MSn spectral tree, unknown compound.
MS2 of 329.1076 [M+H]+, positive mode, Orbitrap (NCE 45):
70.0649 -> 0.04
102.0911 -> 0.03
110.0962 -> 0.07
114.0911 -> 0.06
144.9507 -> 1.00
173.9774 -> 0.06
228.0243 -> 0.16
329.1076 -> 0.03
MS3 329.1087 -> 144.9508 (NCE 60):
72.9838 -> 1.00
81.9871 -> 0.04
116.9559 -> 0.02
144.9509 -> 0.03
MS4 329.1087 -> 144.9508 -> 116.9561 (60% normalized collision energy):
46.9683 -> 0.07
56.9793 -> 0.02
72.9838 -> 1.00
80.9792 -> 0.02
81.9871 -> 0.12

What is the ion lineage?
C15H22ClN2O2S+ -(C10H20N2O)-> C5H2ClOS+ -(CO)-> C4H2ClS+
FORMULA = C15H21ClN2O2S
SMILES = COC1CCN(C2CCN(C(=O)c3ccc(Cl)s3)CC2)C1
